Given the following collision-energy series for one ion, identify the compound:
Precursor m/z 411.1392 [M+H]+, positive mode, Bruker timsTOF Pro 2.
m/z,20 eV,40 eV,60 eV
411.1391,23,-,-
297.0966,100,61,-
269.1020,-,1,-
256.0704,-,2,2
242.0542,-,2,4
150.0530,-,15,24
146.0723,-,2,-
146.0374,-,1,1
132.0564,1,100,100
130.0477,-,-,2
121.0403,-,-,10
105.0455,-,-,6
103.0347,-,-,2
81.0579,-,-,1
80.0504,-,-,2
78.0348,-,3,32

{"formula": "C17H17F3N6O3", "smiles": "COCc1noc(CN2CCC(c3nc(-c4cccnc4)no3)(C(F)(F)F)C2)n1"}
